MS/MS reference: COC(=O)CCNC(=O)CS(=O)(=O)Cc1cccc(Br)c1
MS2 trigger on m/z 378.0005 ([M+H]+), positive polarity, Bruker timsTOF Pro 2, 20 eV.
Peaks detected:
- S (30-100%): 345.9752 [C12H13BrNO4S+]; 168.9654 [C7H6Br+]
- M (5-30%): 303.9644 [C10H11BrNO3S+]; 240.0017
